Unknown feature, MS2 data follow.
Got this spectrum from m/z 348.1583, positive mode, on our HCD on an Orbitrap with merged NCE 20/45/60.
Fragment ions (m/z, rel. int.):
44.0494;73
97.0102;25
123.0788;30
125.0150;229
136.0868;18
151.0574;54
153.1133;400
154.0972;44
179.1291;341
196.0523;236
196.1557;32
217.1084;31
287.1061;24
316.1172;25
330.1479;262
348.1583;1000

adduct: [M+H]+
neutral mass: 347.1513
fragments: 330.1479 C17H21ClN5+, 217.1084 C11H13N4O+, 196.1557 C9H18N5+, 196.0523 C10H11ClNO+, 179.1291 C9H15N4+, 153.1133 C7H13N4+, 125.0150 C7H6Cl+, 44.0494 C2H6N+
neutral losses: H2O (water) to 330.1479
formula: C17H22ClN5O
rdbe: 9
smiles: Cc1cc(N(C)C)nc(NCCNC(=O)Cc2ccc(Cl)cc2)n1
